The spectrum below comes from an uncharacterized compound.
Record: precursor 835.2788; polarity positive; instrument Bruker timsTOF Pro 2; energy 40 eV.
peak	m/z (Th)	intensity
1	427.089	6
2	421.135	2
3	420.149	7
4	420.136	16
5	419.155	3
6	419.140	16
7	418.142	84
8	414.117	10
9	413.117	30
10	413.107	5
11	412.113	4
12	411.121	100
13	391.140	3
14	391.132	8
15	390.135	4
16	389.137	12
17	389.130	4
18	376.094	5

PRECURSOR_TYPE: [2M+H]+. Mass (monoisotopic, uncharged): 417.1343. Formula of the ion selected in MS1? C44H49Cl2N2O10+. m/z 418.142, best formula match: C22H25ClNO5+. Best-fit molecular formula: C22H24ClNO5. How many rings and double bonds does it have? 11. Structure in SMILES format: COC(=O)c1cccc2c1CCCN2C(=O)c1cc(Cl)c(OC(C)C)c(OC)c1.
